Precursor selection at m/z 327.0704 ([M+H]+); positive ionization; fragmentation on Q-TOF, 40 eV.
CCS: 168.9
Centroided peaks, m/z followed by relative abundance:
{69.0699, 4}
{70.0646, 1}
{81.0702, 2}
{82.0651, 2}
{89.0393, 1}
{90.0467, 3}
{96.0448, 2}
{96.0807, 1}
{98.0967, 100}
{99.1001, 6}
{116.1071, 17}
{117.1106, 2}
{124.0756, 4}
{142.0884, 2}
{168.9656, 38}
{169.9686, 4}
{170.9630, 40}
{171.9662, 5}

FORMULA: C14H19BrN2O2
SMILES: CC1CCN(C(=O)NCc2ccc(Br)cc2)CC1O
